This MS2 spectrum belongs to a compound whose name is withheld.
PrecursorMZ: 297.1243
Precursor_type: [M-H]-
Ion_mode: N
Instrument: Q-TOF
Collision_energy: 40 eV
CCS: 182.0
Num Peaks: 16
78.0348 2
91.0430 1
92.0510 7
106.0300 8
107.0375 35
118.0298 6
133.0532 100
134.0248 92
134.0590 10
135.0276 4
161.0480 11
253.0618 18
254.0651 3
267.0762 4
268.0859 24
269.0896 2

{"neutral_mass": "298.1317", "precursor_ion": "C17H17N2O3-", "formula": "C17H18N2O3", "rdbe": "10", "smiles": "c1cc(C(=O)Nc2ccc(OCC)cc2)ccc1NC(C)=O"}
